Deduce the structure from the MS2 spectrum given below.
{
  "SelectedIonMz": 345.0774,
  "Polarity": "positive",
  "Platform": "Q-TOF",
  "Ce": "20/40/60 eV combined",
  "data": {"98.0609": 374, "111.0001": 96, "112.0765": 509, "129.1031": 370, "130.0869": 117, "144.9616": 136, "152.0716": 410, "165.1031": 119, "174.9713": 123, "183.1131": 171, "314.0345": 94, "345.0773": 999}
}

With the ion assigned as [M+H]+, the free molecule has mass 345.0774 - 1.0073 = 344.0701.
Only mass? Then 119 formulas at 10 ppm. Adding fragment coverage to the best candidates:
C8H18Cl2N8OS 0.0 ppm, 100%
C9H15F2N4O6P +1.2 ppm, 100%
C15H18Cl2N2O3 +2.0 ppm, 100%
Rather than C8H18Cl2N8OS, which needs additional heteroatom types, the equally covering C15H18Cl2N2O3 is selected (+2.0 ppm, RDBE 7).
Fragments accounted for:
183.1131 C9H15N2O2+, loss of C6H4Cl2O
174.9713 C7H5Cl2O+, loss of C8H14N2O2
152.0716 C8H10NO2+, loss of C7H9Cl2NO
144.9616 C6H3Cl2+, loss of C9H16N2O3
129.1031 C6H13N2O+, loss of C9H6Cl2O2
112.0765 C6H10NO+, loss of C9H9Cl2NO2
98.0609 C5H8NO+, loss of C10H11Cl2NO2
Answer: C15H18Cl2N2O3, CN1CC(NC(=O)CCOc2cc(Cl)cc(Cl)c2)CCC1=O
